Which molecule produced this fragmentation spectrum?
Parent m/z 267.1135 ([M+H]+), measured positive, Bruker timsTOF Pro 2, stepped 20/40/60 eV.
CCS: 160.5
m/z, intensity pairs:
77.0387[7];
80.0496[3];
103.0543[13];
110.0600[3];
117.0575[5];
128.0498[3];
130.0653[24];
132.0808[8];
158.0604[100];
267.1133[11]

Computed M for [M+H]+: 267.1135 - 1.0073 = 266.1062
Formula: C16H14N2O2, +2.6 ppm, RDBE 11 (one of 19 candidates at 10 ppm).
Top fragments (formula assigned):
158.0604 C10H8NO+, loss of C6H7NO
132.0808 C9H10N+, loss of C7H5NO2
130.0653 C9H8N+, loss of C7H7NO2; indolylmethyl (quinolinium)
117.0575 C8H7N+, loss of C8H8NO2
110.0600 C6H8NO+, loss of C10H7NO
80.0496 C5H6N+, loss of C11H9NO2
77.0387 C6H5+, loss of C10H10N2O2; phenyl
Best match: N-(2-hydroxyphenyl)-2-methyl-1H-indole-3-carboxamide (C16H14N2O2), SMILES c1ccc(O)c(NC(=O)c2c(C)[nH]c3ccccc23)c1
